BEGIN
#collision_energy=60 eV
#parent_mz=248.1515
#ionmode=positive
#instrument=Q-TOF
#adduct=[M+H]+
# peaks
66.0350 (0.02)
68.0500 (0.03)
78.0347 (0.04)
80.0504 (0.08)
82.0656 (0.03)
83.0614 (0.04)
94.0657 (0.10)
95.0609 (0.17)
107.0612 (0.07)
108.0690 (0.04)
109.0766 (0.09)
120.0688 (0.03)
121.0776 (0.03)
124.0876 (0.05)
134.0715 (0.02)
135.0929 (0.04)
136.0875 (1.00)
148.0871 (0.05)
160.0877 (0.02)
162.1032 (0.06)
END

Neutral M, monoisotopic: 247.1433. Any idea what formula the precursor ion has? C12H18N5O+. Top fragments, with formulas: 136.0875 C7H10N3+; 95.0609 C5H7N2+; 94.0657 C6H8N+. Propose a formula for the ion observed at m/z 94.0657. C6H8N+. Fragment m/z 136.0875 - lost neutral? C5H8N2O. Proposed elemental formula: C12H17N5O. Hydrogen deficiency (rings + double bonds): 7. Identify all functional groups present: urea, pyrimidine. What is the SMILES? Cc1cc(N2CC(N3CCNC3=O)C2)nc(C)n1.
